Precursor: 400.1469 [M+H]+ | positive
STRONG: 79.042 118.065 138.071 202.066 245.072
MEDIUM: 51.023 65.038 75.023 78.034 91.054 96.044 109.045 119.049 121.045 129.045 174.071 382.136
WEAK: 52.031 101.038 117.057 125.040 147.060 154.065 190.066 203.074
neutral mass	399.1394
formula	C21H19F2N3O3
fragments	245.072 C13H10FN2O2+; 202.066 C12H9FNO+; 138.071 C8H9FN+; 118.065 C8H8N+; 79.042 C5H5N+
smiles	O=C(NCc1ccc(Oc2cccnc2)c(F)c1)NCC(O)c1ccc(F)cc1
instrument	Orbitrap ID-X, MSn scans merged into one pseudo-MS2
collision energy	stepped or merged NCE 15/20/30/40/60
